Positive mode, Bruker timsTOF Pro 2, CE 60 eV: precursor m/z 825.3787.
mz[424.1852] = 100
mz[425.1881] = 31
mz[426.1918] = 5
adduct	[2M+Na]+
neutral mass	401.1951
formula	C21H27N3O5
fragments	424.1852 C21H27N3NaO5+
